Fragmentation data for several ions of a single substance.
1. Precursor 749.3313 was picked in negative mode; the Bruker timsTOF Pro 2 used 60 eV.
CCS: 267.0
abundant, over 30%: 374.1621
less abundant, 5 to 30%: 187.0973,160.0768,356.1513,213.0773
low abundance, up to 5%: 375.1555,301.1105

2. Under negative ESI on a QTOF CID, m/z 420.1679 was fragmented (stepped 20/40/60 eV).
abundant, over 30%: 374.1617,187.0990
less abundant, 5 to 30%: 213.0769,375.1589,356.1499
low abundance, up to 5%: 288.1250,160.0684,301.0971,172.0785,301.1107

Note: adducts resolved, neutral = 375.1693 from 749.3313 as [2M-H]-, 375.1697 from 420.1679 as [M+HCOO]-.
Anyone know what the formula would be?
C21H21N5O2
Key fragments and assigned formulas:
from the [2M-H]- precursor, 374.1621 C21H20N5O2-, 356.1513 C21H18N5O-, 213.0773 C11H9N4O-, 160.0768 C10H10NO-
Tentative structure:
C1(C(=O)Nc2ccc(C(=O)Nc3ccccc3-c3nc(CC)n[nH]3)cc2)CC1
Name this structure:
4-cyclopropaneamido-N-[2-(3-ethyl-1H-1,2,4-triazol-5-yl)phenyl]benzamide
